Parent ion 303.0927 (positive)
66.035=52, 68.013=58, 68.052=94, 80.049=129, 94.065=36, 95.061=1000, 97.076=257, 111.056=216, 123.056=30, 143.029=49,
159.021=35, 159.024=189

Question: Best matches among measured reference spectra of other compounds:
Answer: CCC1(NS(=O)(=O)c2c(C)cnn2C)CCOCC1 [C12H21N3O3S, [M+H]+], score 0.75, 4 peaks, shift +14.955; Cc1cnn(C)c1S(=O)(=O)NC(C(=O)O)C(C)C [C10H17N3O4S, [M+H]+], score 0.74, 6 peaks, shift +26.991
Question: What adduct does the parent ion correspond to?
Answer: [M+H]+
Question: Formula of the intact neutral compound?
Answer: C11H15FN4O3S
Question: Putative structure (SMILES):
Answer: S(=O)(=O)(Nc1cc(C(C)(C)F)on1)c1cnn(C)c1C
Question: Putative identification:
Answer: N-[5-(2-fluoropropan-2-yl)-1,2-oxazol-3-yl]-1,5-dimethyl-1H-pyrazole-4-sulfonamide
Question: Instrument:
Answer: Bruker timsTOF Pro 2
Question: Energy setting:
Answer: 60 eV
Question: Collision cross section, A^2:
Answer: 168.0
